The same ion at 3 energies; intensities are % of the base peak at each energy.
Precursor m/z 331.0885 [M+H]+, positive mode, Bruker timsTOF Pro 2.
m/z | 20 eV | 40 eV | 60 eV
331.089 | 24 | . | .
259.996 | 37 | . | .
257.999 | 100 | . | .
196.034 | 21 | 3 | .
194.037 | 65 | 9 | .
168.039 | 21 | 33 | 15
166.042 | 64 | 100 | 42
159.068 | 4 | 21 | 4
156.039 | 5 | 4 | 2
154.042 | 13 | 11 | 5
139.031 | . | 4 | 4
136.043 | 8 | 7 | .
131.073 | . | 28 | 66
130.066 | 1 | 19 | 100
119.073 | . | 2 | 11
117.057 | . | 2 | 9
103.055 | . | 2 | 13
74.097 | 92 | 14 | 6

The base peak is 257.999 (C10H9ClNO3S+) when the collision energy is low and 130.066 (C9H8N+) when it is high.
Which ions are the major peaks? 257.999 C10H9ClNO3S+, 194.037 C10H9ClNO+, 166.042 C9H9ClN+, 154.042 C8H9ClN+, 131.073 C9H9N+, 130.066 C9H8N+, 119.073 C8H9N+, 103.055 C8H7+. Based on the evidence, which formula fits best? C14H19ClN2O3S. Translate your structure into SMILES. C(C)N(CC)S(=O)(=O)CC(=O)N1CCc2ccc(Cl)cc21.
